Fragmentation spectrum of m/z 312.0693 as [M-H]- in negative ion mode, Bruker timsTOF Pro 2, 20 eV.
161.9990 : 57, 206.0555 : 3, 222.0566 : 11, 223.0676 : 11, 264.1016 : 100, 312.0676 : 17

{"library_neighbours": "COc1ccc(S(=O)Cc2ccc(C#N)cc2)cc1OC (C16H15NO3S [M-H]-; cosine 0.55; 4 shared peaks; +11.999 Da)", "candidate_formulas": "C14H13F2NO5 (+1.3 ppm), C9H16F5NO3S (-1.7 ppm), C17H15NO3S (-2.2 ppm); 54 CHNOPSFCl formulas within 10 ppm", "formula": "C17H15NO3S", "fragments": "161.9990 C8H4NOS-", "smiles": "N#Cc1ccc(CS(=O)c2ccc3c(c2)OCCCO3)cc1"}
